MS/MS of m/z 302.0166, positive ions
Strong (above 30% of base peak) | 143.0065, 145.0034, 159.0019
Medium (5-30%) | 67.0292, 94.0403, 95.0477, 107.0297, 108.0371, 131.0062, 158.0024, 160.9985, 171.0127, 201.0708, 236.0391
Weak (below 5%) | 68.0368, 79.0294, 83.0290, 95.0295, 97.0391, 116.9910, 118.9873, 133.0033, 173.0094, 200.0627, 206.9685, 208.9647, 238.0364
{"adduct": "[M+H]+", "formula": "C11H9ClFN3O2S", "fragments": "206.9685 C7H5ClFO2S+; 158.0024 C4H4N3O2S+; 143.0065 C7H5ClF+; 131.0062 C6H5ClF+; 108.0371 C7H5F+; 107.0297 C7H4F+; 94.0403 C4H4N3+", "smiles": "Cc1cc(S(=O)(=O)Nc2ncccn2)c(Cl)cc1F", "instrument": "Bruker timsTOF Pro 2", "collision_energy": "40 eV", "ccs": "158.3"}
